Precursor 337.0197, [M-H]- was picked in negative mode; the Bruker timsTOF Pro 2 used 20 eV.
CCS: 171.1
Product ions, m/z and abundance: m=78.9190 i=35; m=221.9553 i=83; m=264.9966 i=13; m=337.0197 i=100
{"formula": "C14H15BrN2O3", "smiles": "CN(CCC(=O)O)Cc1ncc(-c2ccccc2Br)o1"}
